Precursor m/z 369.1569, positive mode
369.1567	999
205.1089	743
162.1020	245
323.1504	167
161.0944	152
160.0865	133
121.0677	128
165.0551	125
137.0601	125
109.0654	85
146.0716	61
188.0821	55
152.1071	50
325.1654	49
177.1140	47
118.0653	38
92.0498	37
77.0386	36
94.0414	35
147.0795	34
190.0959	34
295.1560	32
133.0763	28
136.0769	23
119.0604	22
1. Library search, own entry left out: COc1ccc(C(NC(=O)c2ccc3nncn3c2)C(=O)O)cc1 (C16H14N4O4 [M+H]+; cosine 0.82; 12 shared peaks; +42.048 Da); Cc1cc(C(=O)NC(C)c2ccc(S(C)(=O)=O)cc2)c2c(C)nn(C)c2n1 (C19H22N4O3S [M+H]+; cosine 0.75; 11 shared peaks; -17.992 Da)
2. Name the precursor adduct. [M+H]+
3. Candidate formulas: C9H24ClF3N8S (+3.0 ppm), C19H20N4O4 (+3.2 ppm), C17H30Cl2O4 (-6.8 ppm); 83 CHNOPSFCl formulas within 10 ppm
4. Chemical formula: C19H20N4O4
5. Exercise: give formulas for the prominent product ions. 323.1504 C18H19N4O2+, 205.1089 C10H13N4O+, 165.0551 C9H9O3+, 162.1020 C9H12N3+, 160.0865 C9H10N3+
6. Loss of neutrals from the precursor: CH2O2 (formic acid (or H2O + CO)) to 323.1504
7. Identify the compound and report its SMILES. COc1ccc(C(NC(=O)c2cc(C)nc3c2c(C)nn3C)C(=O)O)cc1
8. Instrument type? Bruker timsTOF Pro 2
9. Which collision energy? stepped 20/40/60 eV
10. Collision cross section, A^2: 195.0
